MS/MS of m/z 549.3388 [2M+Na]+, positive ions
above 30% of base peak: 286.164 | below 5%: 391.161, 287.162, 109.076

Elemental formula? C13H21N5O
Interpreted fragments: 286.164 C13H21N5NaO+
Does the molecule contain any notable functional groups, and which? pyrazole
Structure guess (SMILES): Cc1c(CNc2nnc(CCC(C)C)o2)cnn1C
Name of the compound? N-[(1,5-dimethyl-1H-pyrazol-4-yl)methyl]-5-(3-methylbutyl)-1,3,4-oxadiazol-2-amine
MS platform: Bruker timsTOF Pro 2
Which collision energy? stepped 20/40/60 eV
Collision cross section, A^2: 231.5
